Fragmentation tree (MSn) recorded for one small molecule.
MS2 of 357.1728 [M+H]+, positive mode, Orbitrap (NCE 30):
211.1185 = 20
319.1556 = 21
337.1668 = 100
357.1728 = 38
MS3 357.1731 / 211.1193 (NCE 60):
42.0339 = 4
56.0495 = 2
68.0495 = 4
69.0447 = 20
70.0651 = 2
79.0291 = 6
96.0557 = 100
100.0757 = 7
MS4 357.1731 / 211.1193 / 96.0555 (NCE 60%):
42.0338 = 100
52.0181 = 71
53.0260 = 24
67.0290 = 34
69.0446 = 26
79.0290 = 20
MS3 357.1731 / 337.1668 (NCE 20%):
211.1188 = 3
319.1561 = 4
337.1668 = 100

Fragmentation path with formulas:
C16H23F2N4O3+, minus C7H8F2O gives C9H15N4O2+, minus C5H9NO2 gives C4H6N3+
C16H23F2N4O3+, minus FH gives C16H22FN4O3+
So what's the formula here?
C16H22F2N4O3
What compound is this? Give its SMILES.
O=C(Nc1ccn(CC(=O)N2CCOCC2)n1)C1CCC(F)(F)CC1
